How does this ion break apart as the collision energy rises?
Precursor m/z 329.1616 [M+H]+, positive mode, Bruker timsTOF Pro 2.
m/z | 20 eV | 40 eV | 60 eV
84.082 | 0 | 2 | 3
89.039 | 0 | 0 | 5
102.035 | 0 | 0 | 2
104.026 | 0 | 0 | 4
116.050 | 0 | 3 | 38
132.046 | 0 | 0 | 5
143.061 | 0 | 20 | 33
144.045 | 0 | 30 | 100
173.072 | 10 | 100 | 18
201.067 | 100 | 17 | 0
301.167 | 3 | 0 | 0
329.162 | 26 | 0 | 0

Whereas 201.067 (C11H9N2O2+) is the most intense fragment under gentle conditions, 144.045 (C9H6NO+) prevails under harsh ones.
1. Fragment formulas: 201.067 C11H9N2O2+; 173.072 C10H9N2O+; 144.045 C9H6NO+; 143.061 C9H7N2+
2. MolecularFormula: C17H20N4O3
3. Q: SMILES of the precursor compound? C(C(=O)N1CCCNC(=O)C1C)n1c(C)nc2ccccc2c1=O
4. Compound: 2-methyl-3-{2-[(2S)-2-methyl-3-oxo-1,4-diazepan-1-yl]-2-oxoethyl}-3,4-dihydroquinazolin-4-one
